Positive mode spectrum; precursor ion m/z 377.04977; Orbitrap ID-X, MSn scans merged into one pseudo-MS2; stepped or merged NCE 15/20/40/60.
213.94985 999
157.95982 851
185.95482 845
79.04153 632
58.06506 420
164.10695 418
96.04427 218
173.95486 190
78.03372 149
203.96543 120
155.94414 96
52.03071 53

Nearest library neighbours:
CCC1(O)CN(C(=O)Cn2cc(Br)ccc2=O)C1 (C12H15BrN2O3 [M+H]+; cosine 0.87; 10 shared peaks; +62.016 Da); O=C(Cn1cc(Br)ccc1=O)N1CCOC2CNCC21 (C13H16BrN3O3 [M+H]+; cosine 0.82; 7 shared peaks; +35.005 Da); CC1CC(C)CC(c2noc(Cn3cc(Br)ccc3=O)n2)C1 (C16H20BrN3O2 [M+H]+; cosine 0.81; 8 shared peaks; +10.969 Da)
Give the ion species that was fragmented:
[M+H]+
Molecule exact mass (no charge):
376.0423
From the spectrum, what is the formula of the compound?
C17H17BrN2O3
Equivalents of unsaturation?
10
Putative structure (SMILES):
n1(CC(=O)N2Cc3ccccc3OC(C)C2)cc(Br)ccc1=O
